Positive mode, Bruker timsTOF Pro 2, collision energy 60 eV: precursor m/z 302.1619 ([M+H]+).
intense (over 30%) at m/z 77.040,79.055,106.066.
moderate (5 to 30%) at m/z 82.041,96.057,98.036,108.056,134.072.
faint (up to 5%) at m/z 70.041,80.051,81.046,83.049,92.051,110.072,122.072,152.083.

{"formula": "C15H19N5O2", "name": "5,6-dimethyl-N-{[(2R,5S)-5-(1H-1,2,4-triazol-5-yl)oxolan-2-yl]methyl}pyridine-2-carboxamide", "smiles": "Cc1ccc(C(=O)NCC2CCC(c3ncn[nH]3)O2)nc1C"}
